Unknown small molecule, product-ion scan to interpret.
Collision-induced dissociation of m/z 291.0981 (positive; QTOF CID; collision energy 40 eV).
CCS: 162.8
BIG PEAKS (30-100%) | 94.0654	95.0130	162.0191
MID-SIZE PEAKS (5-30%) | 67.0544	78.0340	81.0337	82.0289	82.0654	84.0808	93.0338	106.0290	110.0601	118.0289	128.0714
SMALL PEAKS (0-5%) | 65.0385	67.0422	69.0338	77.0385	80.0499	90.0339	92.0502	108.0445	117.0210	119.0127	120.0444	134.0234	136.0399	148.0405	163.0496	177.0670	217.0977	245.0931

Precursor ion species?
[M+H]+
MolecularFormula:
C14H14N2O5
Any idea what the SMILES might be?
O=C(O)C1CCCN(C(=O)c2cc(-c3ccco3)on2)C1
